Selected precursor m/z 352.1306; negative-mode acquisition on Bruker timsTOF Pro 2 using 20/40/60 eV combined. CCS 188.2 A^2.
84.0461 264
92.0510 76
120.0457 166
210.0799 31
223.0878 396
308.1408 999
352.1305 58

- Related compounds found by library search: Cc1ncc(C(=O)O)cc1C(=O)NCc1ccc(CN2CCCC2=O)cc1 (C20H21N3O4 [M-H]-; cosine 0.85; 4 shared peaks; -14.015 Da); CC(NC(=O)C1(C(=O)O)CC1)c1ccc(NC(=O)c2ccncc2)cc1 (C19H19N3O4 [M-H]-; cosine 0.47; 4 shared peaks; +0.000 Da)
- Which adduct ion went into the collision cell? [M-H]-
- Formula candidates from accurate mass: C19H19N3O4 (+0.9 ppm), C13H25Cl2N5O2 (-1.9 ppm), C11H23N5O6S (+2.8 ppm), C20H20FN3S (+4.8 ppm), C10H24N7O3PS (-5.7 ppm); 68 CHNOPSFCl formulas within 10 ppm
- Determine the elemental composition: C19H19N3O4
- Can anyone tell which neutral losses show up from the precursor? CO2 (carbon dioxide) to 308.1408
- Best-matching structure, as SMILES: O=C(O)c1cccc(C(=O)NC(CN2CCCC2=O)c2ccccc2)n1
